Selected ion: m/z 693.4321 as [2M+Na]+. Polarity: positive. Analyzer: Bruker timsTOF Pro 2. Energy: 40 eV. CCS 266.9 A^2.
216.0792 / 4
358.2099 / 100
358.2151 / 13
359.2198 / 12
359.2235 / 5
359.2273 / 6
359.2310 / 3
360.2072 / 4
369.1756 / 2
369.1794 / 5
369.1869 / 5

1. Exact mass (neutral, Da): 335.2209
2. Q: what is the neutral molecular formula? C18H29N3O3
3. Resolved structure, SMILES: CCOCC1CCCN(C(=O)c2c(C)nc(C(C)(C)C)[nH]c2=O)C1
